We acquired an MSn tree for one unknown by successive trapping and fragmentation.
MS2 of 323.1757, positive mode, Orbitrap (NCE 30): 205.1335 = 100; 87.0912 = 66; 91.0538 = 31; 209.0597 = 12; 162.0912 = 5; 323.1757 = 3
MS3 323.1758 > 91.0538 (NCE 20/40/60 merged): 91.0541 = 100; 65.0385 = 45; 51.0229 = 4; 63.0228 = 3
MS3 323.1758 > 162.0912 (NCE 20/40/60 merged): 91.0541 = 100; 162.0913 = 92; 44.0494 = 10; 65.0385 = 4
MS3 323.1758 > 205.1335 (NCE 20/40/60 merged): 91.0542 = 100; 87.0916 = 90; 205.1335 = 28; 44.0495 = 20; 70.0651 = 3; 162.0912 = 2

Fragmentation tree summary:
C20H23N2O2+ -(C13H16N2O2)-> C7H7+
C20H23N2O2+ -(C10H11NO)-> C10H12NO+
C20H23N2O2+ -(C8H6O)-> C12H17N2O+
ADDUCT	[M+H]+
FORMULA	C20H22N2O2
SMILES	c1cccc(CC(=O)N2CCN(C(=O)Cc3ccccc3)CC2)c1
NAME	1,4-bis(phenylacetyl)piperazine
